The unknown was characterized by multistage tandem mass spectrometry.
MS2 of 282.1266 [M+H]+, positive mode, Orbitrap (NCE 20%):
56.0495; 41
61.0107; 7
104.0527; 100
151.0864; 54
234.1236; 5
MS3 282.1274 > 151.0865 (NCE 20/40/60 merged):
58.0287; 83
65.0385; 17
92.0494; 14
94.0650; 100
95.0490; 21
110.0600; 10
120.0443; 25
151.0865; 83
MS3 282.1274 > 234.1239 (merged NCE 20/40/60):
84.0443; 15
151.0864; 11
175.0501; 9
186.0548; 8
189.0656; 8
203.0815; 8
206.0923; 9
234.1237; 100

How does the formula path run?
C13H20N3O2S+ -(C5H9NOS)-> C8H11N2O+
C13H20N3O2S+ -(CH4S)-> C12H16N3O2+
1. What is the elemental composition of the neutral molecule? C13H19N3O2S
2. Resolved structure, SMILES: CNC(=O)c1cccc(NC(=O)C(N)CCSC)c1
